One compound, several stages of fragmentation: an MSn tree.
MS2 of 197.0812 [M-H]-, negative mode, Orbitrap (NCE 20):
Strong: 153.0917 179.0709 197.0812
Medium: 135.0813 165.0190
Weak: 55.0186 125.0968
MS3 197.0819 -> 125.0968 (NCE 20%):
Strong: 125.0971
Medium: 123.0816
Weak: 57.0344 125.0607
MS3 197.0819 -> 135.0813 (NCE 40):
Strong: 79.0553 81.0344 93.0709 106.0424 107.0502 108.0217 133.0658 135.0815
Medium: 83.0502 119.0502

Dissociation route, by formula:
C10H13O4- -(C2O3)-> C8H13O-
C10H13O4- -(CH2O3)-> C9H11O-
{"formula": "C10H14O4", "class": "Fatty acids and conjugates", "smiles": "CC1=C(CCCCC(=O)O)COC1=O"}
